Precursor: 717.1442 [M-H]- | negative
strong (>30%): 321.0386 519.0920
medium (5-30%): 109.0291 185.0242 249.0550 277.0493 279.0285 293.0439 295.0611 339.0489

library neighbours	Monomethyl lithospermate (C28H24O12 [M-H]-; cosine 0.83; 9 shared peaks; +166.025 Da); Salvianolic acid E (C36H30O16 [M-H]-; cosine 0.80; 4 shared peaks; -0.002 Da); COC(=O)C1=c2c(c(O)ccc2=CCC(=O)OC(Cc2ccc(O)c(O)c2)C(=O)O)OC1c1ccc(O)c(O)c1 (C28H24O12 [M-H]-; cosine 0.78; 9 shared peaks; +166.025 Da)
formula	C36H30O16
fragments	519.0920 C27H19O11-; 321.0386 C18H9O6-; 109.0291 C6H5O2-
class	Phenylpropanoids and polyketides / 2-arylbenzofuran flavonoids
smiles	c1(CC(OC(=O)C=Cc2ccc(O)c3c2C(C(=O)OC(Cc2ccc(O)c(O)c2)C(=O)O)C(c2ccc(O)c(O)c2)O3)C(=O)O)ccc(O)c(O)c1
name	Salvianolic acid B
instrument	Orbitrap ID-X
collision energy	merged NCE 15/20/60
